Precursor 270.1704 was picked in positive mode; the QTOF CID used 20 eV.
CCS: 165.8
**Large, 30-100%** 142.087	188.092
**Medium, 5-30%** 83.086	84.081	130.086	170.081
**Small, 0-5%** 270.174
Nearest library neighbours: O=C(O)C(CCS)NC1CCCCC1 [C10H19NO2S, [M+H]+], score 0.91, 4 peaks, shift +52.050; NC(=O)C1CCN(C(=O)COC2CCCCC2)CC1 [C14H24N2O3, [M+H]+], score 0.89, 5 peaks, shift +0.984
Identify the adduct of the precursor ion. [M+H]+
Neutral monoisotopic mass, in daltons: 269.1627
What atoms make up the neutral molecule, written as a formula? C14H23NO4
Major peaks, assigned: 188.092 C8H14NO4+; 170.081 C8H12NO3+; 142.087 C7H12NO2+; 84.081 C5H10N+; 83.086 C6H11+
Do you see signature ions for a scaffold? 84.081 = tetrahydropyridinium (piperidine type)
Suggested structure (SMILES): O=C(O)C1CCCCN1C(=O)COC1CCCCC1
